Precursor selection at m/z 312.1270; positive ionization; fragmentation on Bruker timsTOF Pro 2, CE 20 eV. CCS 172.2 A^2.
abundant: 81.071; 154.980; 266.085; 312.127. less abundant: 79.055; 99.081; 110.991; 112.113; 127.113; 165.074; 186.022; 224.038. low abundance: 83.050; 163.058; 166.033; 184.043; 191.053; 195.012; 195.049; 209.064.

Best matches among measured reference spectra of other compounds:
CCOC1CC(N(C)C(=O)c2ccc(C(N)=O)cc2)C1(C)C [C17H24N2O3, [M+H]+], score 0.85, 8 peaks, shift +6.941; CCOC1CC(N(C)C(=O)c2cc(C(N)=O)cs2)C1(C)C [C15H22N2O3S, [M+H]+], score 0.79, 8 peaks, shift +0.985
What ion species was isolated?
[M+H]+
Which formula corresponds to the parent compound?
C15H21NO4S
Assign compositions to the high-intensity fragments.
266.085 C13H16NO3S+; 224.038 C10H10NO3S+; 186.022 C7H8NO3S+; 154.980 C6H3O3S+; 127.113 C8H15O+; 110.991 C5H3OS+; 99.081 C6H11O+; 81.071 C6H9+
Give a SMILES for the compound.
CCOC1CC(N(C)C(=O)c2ccc(C(=O)O)s2)C1(C)C
